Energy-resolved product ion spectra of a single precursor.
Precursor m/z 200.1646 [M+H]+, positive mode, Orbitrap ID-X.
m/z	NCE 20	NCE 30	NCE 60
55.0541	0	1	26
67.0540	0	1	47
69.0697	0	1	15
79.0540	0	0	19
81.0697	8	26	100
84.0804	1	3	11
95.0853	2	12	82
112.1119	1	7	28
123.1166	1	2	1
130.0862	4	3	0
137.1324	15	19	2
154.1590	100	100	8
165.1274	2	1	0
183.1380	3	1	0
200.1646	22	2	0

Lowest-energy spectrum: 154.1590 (C10H20N+) on top. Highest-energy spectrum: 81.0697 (C6H9+) on top.
fragments: 154.1590 C10H20N+, 137.1324 C10H17+, 112.1119 C7H14N+, 95.0853 C7H11+, 84.0804 C5H10N+, 81.0697 C6H9+, 79.0540 C6H7+, 69.0697 C5H9+
formula: C11H21NO2
smiles: CC1CCC(C(C)C)C(N)(C(=O)O)C1
